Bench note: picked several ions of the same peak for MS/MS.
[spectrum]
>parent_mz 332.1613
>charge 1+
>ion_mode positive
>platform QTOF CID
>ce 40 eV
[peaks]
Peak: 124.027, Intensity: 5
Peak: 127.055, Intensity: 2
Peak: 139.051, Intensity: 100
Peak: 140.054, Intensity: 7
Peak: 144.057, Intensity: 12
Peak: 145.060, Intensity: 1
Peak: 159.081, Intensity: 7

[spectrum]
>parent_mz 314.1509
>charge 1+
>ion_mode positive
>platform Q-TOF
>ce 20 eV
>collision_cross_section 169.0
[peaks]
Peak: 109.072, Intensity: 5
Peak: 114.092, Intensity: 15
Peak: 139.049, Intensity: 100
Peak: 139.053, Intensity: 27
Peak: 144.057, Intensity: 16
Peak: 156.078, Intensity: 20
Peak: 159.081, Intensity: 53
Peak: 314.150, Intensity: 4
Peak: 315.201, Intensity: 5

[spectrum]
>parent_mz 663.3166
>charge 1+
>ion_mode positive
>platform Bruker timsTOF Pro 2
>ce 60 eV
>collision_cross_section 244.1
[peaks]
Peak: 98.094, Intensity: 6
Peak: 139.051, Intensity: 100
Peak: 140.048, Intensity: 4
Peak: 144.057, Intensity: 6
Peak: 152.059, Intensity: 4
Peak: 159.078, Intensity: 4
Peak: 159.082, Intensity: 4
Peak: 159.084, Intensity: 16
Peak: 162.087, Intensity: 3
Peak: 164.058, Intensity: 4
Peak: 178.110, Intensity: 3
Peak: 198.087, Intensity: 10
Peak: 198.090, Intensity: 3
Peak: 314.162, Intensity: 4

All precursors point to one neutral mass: 331.1540 from 332.1613 as [M+H]+; 331.1542 from 314.1509 as [M+H-H2O]+; 331.1547 from 663.3166 as [2M+H]+.
1. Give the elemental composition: C17H21N3O4
2. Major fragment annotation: from the [2M+H]+ precursor, 198.087 C8H12N3O3+, 159.082 C11H11O+, 144.057 C8H6N3+, 140.048 C10H6N+, 139.051 C6H7N2O2+
3. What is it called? 1-(5-methoxy-1-methyl-1H-pyrazole-3-carbonyl)-5-(3-methoxyphenyl)pyrrolidin-3-ol
4. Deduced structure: O(C)c1cc(C(=O)N2CC(O)CC2c2cccc(OC)c2)nn1C
